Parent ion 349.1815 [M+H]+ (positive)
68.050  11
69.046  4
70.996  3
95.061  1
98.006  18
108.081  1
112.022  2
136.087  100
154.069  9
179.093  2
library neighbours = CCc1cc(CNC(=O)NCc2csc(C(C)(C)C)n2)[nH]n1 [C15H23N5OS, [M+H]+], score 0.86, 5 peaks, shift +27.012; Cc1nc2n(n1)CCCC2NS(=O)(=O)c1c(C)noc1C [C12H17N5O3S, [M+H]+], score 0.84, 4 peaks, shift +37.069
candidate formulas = C16H24N6OS (+2.9 ppm), C15H25F5O3 (+5.3 ppm), C18H22F2N4O (-5.6 ppm); 46 CHNOPSFCl formulas within 10 ppm
formula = C16H24N6OS
precursor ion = C16H25N6OS+
fragments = 136.087 C7H10N3+, 98.006 C4H4NS+, 68.050 C4H6N+
smiles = Cc1nc2n(n1)CCCC2NC(=O)NCc1csc(C(C)(C)C)n1
name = 1-[(2-tert-butyl-1,3-thiazol-4-yl)methyl]-3-{2-methyl-5H,6H,7H,8H-[1,2,4]triazolo[1,5-a]pyridin-8-yl}urea
instrument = Bruker timsTOF Pro 2
collision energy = 60 eV
ccs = 183.2
